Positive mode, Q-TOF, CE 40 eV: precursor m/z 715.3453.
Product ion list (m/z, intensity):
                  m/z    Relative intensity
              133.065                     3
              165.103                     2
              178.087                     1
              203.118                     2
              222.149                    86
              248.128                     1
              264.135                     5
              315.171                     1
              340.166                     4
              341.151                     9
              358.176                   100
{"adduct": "[2M+H]+", "formula": "C19H23N3O4", "fragments": "358.176 C19H24N3O4+, 264.135 C13H18N3O3+, 222.149 C13H20NO2+", "smiles": "CC1(C)CN(C(=O)c2cc(C(N)=O)c[nH]2)CC(COc2ccccc2)O1", "name": "5-[2,2-dimethyl-6-(phenoxymethyl)morpholine-4-carbonyl]-1H-pyrrole-3-carboxamide"}
